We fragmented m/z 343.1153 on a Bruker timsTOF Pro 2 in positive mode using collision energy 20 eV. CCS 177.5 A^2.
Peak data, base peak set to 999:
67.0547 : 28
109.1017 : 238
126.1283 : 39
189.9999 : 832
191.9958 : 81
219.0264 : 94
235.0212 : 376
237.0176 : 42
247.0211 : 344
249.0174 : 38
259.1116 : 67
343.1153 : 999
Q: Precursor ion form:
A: [M+H]+
Q: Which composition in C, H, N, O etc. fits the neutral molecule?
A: C15H22N2O3S2
Q: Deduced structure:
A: CC(NS(=O)(=O)c1cccs1)C(=O)NCCC1=CCCCC1
